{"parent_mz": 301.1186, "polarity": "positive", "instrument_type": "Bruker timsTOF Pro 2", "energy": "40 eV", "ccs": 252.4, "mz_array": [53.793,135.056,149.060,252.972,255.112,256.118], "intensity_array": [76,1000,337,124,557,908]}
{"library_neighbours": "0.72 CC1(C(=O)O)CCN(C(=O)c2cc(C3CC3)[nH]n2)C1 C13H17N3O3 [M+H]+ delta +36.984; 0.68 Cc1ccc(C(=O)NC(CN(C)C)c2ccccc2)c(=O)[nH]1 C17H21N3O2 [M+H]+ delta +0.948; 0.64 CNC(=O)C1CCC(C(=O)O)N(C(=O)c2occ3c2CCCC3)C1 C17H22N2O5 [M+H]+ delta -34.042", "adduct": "[M+H]+", "formula": "C16H16N2O4", "neutral_losses": "CH2O2 (formic acid (or H2O + CO)) to 255.112", "smiles": "c12cc(C(NC(=O)c3cccn3C)C(=O)O)ccc1OCC2"}
